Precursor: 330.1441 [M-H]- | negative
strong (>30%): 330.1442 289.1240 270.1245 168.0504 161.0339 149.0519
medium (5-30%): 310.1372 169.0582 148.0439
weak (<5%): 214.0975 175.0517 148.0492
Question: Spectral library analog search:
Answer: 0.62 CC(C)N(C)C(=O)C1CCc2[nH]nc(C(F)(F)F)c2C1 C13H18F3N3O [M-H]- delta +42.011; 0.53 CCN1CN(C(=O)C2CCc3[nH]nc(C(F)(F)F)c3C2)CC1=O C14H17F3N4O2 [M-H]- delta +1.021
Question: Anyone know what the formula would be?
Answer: C15H20F3N3O2
Question: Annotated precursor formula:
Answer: C15H19F3N3O2-
Question: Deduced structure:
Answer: O=C(C1CCc2[nH]nc(C(F)(F)F)c2C1)N1CCCC(O)CC1
Question: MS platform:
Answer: Bruker timsTOF Pro 2
Question: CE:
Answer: 40 eV
Question: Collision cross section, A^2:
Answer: 178.3
